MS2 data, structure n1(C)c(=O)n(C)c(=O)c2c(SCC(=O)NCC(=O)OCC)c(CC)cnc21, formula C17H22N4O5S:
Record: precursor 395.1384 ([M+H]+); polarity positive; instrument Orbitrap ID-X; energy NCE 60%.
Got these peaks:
264.0800	100
250.0644	85
249.0566	44
248.0488	37
206.0747	12
221.0381	12
236.1031	11
315.1642	10
207.0588	9
168.0479	8
193.0430	7
236.0489	6
165.0482	5
220.0539	4
179.0637	4
177.0483	4
218.0930	3
164.0706	3
216.0771	3
220.0899	3
